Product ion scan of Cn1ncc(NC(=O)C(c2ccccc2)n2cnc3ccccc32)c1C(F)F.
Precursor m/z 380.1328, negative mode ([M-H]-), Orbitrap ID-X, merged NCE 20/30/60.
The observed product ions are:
102.0345 10 | 129.0455 10 | 147.0561 4 | 207.0925 100 | 380.1327 16
